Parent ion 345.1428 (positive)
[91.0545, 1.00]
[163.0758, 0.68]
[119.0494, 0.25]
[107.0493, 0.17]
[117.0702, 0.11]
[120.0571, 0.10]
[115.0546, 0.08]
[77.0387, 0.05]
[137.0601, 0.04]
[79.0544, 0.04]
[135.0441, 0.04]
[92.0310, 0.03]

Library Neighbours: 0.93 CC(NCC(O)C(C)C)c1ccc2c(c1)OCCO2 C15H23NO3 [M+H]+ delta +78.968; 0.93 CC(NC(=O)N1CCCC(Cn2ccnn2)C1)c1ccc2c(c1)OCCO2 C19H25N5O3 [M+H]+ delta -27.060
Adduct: [M+H]+
Candidate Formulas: C16H19F3N2O3 (+2.2 ppm), C20H22FO2P (+4.0 ppm), C18H26ClFOS (-6.3 ppm), C15H27ClF2O2S (-9.6 ppm); 72 CHNOPSFCl formulas within 10 ppm
Formula: C16H19F3N2O3
Diagnostic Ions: 107.0493 = hydroxybenzyl, 91.0545 = benzyl/tropylium, 77.0387 = phenyl
Smiles: O=C(NCCc1ccc2c(c1)OCCO2)C1CN(CC(F)(F)F)C1
Instrument: Bruker timsTOF Pro 2
Collision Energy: 60 eV
Ccs: 173.7
